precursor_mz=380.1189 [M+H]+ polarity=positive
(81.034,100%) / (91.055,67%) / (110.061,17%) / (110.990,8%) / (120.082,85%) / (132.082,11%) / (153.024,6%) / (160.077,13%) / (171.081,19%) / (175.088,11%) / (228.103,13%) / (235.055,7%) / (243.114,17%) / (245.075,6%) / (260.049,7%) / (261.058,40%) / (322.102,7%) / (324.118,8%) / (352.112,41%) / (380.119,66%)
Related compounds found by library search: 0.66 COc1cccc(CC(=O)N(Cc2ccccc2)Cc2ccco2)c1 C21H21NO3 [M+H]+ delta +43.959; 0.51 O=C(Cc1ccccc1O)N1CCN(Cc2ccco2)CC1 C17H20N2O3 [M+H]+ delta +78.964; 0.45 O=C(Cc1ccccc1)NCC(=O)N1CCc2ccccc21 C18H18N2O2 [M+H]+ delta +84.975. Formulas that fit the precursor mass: C10H26ClN5O4S2 (+0.4 ppm), C14H21NO11 (+0.4 ppm), C27H13N3 (+1.8 ppm), C26H18ClN (-3.0 ppm), C19H17N5O2S (+3.5 ppm); 128 CHNOPSFCl formulas within 10 ppm. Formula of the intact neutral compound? C19H17N5O2S. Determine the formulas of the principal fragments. 228.103 C14H14NO2+, 171.081 C12H11O+, 160.077 C10H10NO+, 132.082 C9H10N+, 120.082 C8H10N+, 110.061 C6H8NO+, 91.055 C7H7+, 81.034 C5H5O+. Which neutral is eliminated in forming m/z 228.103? C5H4N4S. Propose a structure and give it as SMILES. O=C(Cn1nnc(-c2cccs2)n1)N(Cc1ccccc1)Cc1ccco1. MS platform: Bruker timsTOF Pro 2. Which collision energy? 20 eV. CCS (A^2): 194.7.
